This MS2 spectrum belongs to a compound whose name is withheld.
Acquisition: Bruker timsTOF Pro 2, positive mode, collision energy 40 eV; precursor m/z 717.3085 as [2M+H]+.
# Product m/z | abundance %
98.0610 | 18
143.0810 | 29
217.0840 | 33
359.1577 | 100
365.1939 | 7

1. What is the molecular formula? C20H20F2N2O2
2. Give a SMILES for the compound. c1ccc(CC(NC(=O)C2CCC(=O)N2C)c2cccc(F)c2)cc1F
